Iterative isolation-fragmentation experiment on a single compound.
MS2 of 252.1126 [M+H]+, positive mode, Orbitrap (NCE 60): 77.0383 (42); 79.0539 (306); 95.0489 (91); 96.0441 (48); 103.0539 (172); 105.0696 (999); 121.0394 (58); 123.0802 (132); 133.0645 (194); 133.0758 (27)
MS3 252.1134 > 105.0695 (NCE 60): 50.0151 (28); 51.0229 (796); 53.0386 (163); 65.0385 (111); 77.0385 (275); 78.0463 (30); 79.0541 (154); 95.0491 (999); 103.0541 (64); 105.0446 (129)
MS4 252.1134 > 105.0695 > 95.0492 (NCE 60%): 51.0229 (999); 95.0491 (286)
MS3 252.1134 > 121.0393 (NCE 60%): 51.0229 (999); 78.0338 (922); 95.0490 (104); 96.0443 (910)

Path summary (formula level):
C15H14N3O+ -(C7H5N3O)-> C8H9+
Formula	C15H13N3O
Smiles	c1ccnc(-c2noc(-c3cc(C)ccc3C)n2)c1
